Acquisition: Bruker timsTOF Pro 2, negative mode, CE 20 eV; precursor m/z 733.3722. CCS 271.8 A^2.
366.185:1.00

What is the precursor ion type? [2M-H]-
Which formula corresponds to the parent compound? C21H25N3O3
Unsaturation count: 11
